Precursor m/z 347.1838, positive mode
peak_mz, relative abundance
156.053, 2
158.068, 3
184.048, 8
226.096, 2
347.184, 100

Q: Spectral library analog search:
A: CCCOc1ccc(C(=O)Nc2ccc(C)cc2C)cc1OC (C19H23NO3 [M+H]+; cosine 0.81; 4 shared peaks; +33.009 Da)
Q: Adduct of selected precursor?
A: [M+Na]+
Q: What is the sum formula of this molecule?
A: C19H24N4O
Q: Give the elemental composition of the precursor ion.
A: C19H24N4NaO+
Q: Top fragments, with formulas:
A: 184.048 C8H7N3NaO+
Q: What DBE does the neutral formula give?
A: 10
Q: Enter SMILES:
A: CCC(Nc1ccc(C)cc1C)C(=O)NN=Cc1cccc(C)n1
Q: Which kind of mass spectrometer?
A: Orbitrap ID-X
Q: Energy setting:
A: 20% (normalized)
